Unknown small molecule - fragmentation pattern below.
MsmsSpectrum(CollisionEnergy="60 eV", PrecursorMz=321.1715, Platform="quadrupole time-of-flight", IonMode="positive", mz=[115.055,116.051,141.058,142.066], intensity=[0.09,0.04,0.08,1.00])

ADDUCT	[M+H]+
FRAGMENTS	142.066 C10H8N+, 141.058 C10H7N+, 116.051 C8H6N+
FORMULA	C19H20N4O
SMILES	O=C(Cc1cccc2cccnc12)N1CCCC(n2cccn2)C1
NAME	1-[3-(1H-pyrazol-1-yl)piperidin-1-yl]-2-(quinolin-8-yl)ethan-1-one
